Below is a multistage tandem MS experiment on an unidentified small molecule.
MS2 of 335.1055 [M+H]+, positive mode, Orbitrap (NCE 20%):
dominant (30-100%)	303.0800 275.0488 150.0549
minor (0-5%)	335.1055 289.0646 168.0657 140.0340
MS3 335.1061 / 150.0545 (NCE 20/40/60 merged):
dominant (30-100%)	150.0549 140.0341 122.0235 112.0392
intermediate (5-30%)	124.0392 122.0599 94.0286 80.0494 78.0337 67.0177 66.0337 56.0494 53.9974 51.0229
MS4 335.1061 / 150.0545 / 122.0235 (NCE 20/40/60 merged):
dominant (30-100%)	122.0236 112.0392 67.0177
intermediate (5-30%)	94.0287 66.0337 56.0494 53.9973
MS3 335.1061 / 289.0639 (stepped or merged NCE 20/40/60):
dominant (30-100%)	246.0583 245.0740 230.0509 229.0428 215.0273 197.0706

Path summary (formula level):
C16H19N2O4S+, minus C8H11NO2S gives C8H8NO2+, minus C2H4 gives C6H4NO2+
C16H19N2O4S+, minus C2H6O gives C14H13N2O3S+
Formula: C16H18N2O4S
Smiles: CCOc1ncccc1C(=O)Nc1sc(C)c(C)c1C(=O)OC
